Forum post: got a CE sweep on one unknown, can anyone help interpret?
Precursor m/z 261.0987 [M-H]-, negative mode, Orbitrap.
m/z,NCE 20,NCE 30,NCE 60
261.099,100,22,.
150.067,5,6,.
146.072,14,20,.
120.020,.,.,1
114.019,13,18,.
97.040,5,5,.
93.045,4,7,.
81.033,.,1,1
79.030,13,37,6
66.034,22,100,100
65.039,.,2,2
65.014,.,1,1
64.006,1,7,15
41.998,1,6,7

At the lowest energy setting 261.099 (C12H13N4O3-) is the base peak; at the highest, 66.034 (C4H4N-) is.
Fragments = 146.072 C8H8N3-, 114.019 C4H4NO3-, 79.030 C4H3N2-, 66.034 C4H4N-
Formula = C12H14N4O3
Smiles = CC(NC(=O)c1cnn(C)c1-n1cccc1)C(=O)O
